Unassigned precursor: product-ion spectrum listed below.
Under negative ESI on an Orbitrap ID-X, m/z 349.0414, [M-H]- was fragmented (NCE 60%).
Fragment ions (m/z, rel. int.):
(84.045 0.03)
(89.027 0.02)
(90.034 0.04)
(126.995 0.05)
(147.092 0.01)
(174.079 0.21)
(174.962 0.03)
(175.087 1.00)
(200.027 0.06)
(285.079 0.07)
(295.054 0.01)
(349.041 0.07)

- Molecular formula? C16H15ClN2O3S
- Suggested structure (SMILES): c1(N2CCCC2=O)cccc(NS(=O)(=O)c2cccc(Cl)c2)c1
